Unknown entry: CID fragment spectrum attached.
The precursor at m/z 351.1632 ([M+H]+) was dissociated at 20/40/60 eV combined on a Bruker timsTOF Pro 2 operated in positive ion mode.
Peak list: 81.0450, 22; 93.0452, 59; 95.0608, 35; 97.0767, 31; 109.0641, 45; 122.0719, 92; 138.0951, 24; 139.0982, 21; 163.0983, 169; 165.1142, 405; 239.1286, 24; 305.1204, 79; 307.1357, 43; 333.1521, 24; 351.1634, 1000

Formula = C17H20F2N4O2
Groups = aniline nitrogen, benzene ring, morpholine, pyrimidine
Smiles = CN(C)c1ccnc(N2CCOC(c3ccc(OC(F)F)cc3)C2)n1
